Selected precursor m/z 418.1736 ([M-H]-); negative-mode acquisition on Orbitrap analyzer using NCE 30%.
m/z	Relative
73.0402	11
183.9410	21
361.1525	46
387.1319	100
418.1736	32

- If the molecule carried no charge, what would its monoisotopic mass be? 419.1821
- Possible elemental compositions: C11H27ClFN9O5 (+0.3 ppm), C15H30FNO11 (+1.4 ppm), C22H30ClN3OS (+2.5 ppm), C22H24F3N3O2 (-2.8 ppm); 63 CHNOPSFCl formulas within 5 ppm
- Give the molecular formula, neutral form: C22H24F3N3O2
- What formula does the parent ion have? C22H23F3N3O2-
- Identify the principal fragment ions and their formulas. 387.1319 C21H18F3N2O2-, 361.1525 C20H20F3N2O-, 73.0402 C2H5N2O-
- Losses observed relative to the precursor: CH5N (methylamine) to 387.1319
- In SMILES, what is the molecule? CNC(=O)N1CCCC(c2cccc(C(=O)NCc3ccc(C(F)(F)F)cc3)c2)C1
- What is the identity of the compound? N-METHYL-3-[3-({[4-(TRIFLUOROMETHYL)PHENYL]METHYL}CARBAMOYL)PHENYL]PIPERIDINE-1-CARBOXAMIDE
